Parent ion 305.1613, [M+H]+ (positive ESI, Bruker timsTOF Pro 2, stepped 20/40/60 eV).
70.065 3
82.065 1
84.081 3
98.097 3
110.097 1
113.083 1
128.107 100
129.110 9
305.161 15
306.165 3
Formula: C15H20N4O3
Fragments: 128.107 C7H14NO+, 84.081 C5H10N+, 70.065 C4H8N+
Rdbe: 8
Smiles: CC1CN(C(C)C(=O)Nc2ccc3[nH]c(=O)[nH]c3c2)CCO1
